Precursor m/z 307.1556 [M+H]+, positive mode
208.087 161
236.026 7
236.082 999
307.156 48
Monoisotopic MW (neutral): 306.1481
Possible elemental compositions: C18H18N4O (+0.9 ppm), C15H27FOS2 (-1.3 ppm), C7H21ClF2N8O (-3.8 ppm); 12 CHNOPSFCl formulas within 5 ppm
Suggest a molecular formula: C18H18N4O
Which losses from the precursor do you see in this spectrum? C4H9N (pyrrolidine) to 236.082
IHD? 12
Elucidated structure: O=C(Cn1c(-c2ccccn2)nc2ccccc21)N1CCCC1
MS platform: Orbitrap ID-X
Energy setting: 20% (normalized)
